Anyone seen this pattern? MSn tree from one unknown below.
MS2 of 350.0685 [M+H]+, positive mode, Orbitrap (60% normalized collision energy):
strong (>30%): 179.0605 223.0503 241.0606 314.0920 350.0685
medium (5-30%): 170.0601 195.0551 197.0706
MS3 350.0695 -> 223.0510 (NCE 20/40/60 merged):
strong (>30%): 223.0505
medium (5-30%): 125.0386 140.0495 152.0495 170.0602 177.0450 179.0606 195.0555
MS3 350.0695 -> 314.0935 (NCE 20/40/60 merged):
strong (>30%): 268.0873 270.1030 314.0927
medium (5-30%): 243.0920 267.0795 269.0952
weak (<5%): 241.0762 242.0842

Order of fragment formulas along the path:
C19H13ClN3O2+ -(C6H6ClN)-> C13H7N2O2+
C19H13ClN3O2+ -(ClH)-> C19H12N3O2+
1. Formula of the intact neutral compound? C19H12ClN3O2
2. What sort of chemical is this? Diazanaphthalenes / Naphthyridines
3. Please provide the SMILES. O=C(O)c1ccc2c(c1)nc(Nc1cccc(Cl)c1)c1ccncc12
4. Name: Silmitasertib
